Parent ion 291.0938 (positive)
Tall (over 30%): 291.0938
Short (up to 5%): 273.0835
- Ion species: [M+H]+
- Candidate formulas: C15H12F2N2O2 (-0.6 ppm), C16H16FO2P (-2.3 ppm), C10H13ClF2N6 (+2.4 ppm); 25 CHNOPSFCl formulas within 5 ppm
- Neutral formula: C15H12F2N2O2
- Which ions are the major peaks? 273.0835 C15H11F2N2O+
- Enter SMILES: O=C(O)c1nn(-c2ccc(F)cc2F)c2c1C1CCC2C1
- Which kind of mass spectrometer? Orbitrap ID-X
- CE: NCE 20
